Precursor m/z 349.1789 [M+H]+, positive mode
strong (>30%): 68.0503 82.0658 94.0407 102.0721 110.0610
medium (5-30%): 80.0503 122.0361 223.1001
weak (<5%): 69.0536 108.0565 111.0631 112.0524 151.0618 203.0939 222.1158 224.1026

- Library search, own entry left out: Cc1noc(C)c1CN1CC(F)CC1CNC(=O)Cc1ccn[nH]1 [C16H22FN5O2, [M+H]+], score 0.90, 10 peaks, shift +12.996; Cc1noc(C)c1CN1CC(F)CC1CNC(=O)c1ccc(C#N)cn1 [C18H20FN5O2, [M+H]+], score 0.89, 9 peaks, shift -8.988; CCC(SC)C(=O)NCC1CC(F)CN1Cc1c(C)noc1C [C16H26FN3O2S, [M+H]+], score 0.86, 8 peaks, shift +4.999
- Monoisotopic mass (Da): 348.1710
- Which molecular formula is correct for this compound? C16H21FN6O2
- What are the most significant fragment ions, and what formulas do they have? 223.1001 C10H12FN4O+, 151.0618 C6H7N4O+, 102.0721 C5H9FN+, 82.0658 C5H8N+, 68.0503 C4H6N+
- Resolved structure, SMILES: Cc1noc(C)c1CN1CC(F)CC1CNC(=O)c1nccnc1N
- Instrument: Bruker timsTOF Pro 2
- Energy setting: 60 eV
- Collision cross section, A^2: 177.6
